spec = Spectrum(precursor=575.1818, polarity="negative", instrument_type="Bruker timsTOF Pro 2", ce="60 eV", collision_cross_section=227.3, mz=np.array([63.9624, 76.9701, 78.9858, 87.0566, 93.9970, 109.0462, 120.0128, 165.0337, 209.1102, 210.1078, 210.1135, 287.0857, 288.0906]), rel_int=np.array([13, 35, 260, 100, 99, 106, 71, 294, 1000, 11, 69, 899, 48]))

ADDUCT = [2M-H]-
FORMULA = C12H17FN2O3S
PRECURSOR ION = C24H33F2N4O6S2-
SMILES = CC(NS(C)(=O)=O)C(=O)NCCc1ccc(F)cc1
